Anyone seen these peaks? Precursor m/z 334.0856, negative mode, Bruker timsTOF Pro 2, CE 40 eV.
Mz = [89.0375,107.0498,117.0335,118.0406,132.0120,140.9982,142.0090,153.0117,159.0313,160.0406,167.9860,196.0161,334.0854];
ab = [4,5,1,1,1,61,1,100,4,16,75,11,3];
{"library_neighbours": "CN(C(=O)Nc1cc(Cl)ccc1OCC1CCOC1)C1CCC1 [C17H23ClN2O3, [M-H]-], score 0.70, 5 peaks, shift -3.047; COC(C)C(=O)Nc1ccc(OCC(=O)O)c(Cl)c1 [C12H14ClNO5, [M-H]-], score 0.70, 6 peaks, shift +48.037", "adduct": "[M-H]-", "formula": "C17H18ClNO4", "smiles": "COc1cccc(COC(C)C(=O)Nc2ccc(O)c(Cl)c2)c1"}
